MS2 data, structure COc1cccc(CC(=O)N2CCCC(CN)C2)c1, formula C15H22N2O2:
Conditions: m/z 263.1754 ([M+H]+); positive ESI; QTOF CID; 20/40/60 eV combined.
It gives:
77.0391:4[C6H5+] 78.0470:5[C6H6+] 84.0811:2[C5H10N+] 91.0548:19[C7H7+] 98.0972:37[C6H12N+] 106.0420:3[C7H6O+] 115.1237:19[C6H15N2+] 121.0657:58[C8H9O+] 162.0924:4[C10H12NO+] 190.0872:4[C11H12NO2+] 245.1652:3[C15H21N2O+] 246.1496:40[C15H20NO2+] 263.1758:100[C15H23N2O2+]
